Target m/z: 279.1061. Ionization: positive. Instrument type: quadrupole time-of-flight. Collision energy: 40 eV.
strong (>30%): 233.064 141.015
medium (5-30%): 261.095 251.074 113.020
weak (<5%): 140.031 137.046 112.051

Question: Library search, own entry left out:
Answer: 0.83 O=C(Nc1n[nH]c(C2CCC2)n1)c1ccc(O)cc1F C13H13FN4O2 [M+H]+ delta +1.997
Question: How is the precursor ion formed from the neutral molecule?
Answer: [M+H]+
Question: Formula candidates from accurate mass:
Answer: C8H18N6OS2 (+1.7 ppm), C13H12F2N4O (+3.3 ppm), C8H15FN6O2S (+9.7 ppm); 27 CHNOPSFCl formulas within 10 ppm
Question: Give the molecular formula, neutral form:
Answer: C13H12F2N4O
Question: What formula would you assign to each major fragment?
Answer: 261.095 C13H11F2N4+; 251.074 C11H9F2N4O+; 233.064 C11H7F2N4+; 141.015 C7H3F2O+; 113.020 C6H3F2+
Question: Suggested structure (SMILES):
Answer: O=C(Nc1n[nH]c(C2CCC2)n1)c1cc(F)ccc1F
